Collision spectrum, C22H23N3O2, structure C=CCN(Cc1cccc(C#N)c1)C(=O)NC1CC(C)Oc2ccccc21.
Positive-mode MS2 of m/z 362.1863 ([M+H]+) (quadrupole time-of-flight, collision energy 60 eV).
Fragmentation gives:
No.	m/e	rel_int	Annotation
1	71.0497	222	C4H7O+
2	91.0553	1000	C7H7+
3	108.0663	57	C6H8N2+
4	116.0479	279	C8H6N+
5	116.0640	83
6	129.0521	124
7	129.0698	52	C10H9+
8	132.0584	83
9	197.1489	63
10	252.0788	21
Ion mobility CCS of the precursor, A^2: 269.4
